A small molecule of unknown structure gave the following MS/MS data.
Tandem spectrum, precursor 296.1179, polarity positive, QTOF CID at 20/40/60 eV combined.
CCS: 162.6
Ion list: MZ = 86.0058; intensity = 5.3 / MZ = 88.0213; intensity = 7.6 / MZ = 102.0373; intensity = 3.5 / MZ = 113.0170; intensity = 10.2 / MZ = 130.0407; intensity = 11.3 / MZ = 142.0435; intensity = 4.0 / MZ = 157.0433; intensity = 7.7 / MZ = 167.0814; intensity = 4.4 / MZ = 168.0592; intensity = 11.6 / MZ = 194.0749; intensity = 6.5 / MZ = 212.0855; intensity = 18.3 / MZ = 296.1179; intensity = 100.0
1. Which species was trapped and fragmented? [M+H]+
2. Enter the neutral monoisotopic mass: 295.1103
3. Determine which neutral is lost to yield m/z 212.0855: C3H4N2O
4. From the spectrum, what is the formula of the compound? C12H17N5O2S
5. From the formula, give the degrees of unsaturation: 7
6. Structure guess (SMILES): CCc1nsc(NCC2CCC(c3nc(C)no3)O2)n1
